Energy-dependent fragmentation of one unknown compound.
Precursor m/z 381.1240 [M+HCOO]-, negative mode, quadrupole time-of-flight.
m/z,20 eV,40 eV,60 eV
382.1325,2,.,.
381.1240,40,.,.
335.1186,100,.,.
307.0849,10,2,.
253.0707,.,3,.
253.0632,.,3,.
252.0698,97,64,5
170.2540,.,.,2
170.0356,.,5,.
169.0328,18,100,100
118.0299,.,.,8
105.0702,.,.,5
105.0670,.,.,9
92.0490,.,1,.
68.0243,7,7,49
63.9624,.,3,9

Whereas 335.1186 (C15H19N4O3S-) is the most intense fragment under gentle conditions, 169.0328 (C8H9O2S-) prevails under harsh ones.
Main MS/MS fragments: 335.1186 C15H19N4O3S-; 252.0698 C12H14NO3S-; 169.0328 C8H9O2S-; 68.0243 C2H2N3-
Determine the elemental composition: C15H20N4O3S
Write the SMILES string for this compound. CCc1cccc(S(=O)(=O)N2CCC(O)(Cn3ccnn3)C2)c1
